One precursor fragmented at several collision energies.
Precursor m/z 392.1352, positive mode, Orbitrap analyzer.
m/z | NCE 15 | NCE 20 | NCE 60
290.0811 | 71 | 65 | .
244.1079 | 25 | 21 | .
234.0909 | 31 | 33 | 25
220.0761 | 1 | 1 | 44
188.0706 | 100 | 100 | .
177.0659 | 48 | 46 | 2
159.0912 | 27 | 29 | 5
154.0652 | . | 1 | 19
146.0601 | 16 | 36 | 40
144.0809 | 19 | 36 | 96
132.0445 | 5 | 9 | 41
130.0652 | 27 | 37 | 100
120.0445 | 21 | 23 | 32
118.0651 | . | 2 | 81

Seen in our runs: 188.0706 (C11H10NO2+) tops the low-energy scan, 130.0652 (C9H8N+) tops the high-energy scan.
adduct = [M+H]+
formula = C20H17N5O4
smiles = O=C(Cn1nnc2ccccc2c1=O)NC(Cc1c[nH]c2ccccc12)C(=O)O
